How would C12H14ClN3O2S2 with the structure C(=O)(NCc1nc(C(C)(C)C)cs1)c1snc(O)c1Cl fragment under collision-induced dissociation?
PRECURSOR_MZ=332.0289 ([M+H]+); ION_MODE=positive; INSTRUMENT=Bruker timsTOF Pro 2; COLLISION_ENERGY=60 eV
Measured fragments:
99.0271 100
113.0429 62
139.0458 27 C7H9NS+
161.9420 27
154.0692 21 C8H12NS+
77.0393 19
79.0553 17
93.0708 14
Collision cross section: 174.2
